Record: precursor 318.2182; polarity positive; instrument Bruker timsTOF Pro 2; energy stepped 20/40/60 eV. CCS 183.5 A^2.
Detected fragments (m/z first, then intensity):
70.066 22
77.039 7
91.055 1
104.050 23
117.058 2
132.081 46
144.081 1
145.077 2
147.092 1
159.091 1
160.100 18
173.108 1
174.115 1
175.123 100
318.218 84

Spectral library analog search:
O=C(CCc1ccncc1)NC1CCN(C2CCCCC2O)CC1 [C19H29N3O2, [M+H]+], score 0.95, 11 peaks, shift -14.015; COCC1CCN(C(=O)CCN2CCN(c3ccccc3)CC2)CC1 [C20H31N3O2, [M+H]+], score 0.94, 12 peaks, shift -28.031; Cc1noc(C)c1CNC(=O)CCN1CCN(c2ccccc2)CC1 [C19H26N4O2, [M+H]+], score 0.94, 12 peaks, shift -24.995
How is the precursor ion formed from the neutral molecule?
[M+H]+
Deduce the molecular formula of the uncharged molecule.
C18H27N3O2
Fragment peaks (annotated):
175.123 C11H15N2+; 160.100 C10H12N2+; 132.081 C9H10N+; 104.050 C7H6N+; 70.066 C4H8N+
What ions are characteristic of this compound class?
77.039 = phenyl
What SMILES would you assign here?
O=C(CCN1CCN(c2ccccc2)CC1)NCC1CCOC1
Compound:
N-[(oxolan-3-yl)methyl]-3-(4-phenylpiperazin-1-yl)propanamide
